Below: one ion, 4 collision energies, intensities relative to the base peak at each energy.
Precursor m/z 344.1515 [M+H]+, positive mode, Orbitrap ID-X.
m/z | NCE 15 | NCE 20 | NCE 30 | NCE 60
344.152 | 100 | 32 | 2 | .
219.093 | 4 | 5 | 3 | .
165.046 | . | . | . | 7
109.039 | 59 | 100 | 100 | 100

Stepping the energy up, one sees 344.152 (C17H19FN5O2+) lose its lead to 109.039 (C5H5N2O+).
{"formula": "C17H18FN5O2", "smiles": "Cn1cc(C(=O)NC2CCN(c3nc4c(F)cccc4o3)CC2)cn1"}
